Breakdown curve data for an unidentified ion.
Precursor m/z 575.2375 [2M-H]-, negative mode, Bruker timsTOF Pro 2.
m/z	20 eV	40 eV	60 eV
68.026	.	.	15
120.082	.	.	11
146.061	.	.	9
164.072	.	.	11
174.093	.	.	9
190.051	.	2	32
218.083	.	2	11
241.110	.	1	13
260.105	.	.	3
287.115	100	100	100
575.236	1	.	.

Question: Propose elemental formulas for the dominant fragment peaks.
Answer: 287.115 C14H15N4O3-; 241.110 C13H13N4O-; 218.083 C12H12NO3-; 190.051 C10H8NO3-; 164.072 C9H10NO2-; 120.082 C8H10N-; 68.026 C2H2N3-
Question: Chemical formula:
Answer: C14H16N4O3
Question: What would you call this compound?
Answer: 3-{3-[2-(1H-1,2,4-triazol-1-yl)propanamido]phenyl}propanoic acid
Question: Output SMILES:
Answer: CC(C(=O)Nc1cccc(CCC(=O)O)c1)n1cncn1
